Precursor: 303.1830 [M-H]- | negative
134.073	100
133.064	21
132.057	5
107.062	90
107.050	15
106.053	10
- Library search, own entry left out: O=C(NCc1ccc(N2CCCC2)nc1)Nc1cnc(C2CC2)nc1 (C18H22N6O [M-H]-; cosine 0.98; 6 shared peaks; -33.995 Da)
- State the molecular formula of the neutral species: C16H24N4O2
- Annotated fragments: 134.073 C7H8N3-; 107.062 C6H7N2-; 107.050 C7H7O-
- Connectivity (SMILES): C1CC(CCOC)(CNC(=O)Nc2cnc(C3CC3)nc2)C1
- Which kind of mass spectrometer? Bruker timsTOF Pro 2
- Which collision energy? 60 eV
- Collision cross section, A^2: 183.3
